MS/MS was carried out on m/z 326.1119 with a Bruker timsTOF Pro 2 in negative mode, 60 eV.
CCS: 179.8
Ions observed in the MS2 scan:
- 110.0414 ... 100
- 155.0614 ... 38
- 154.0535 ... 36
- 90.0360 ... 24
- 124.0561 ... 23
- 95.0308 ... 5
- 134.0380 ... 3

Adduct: [M-H]-
Formula: C18H15F2N3O
Smiles: Cc1c(F)cccc1NC(=O)c1cnn(-c2ccccc2F)c1C
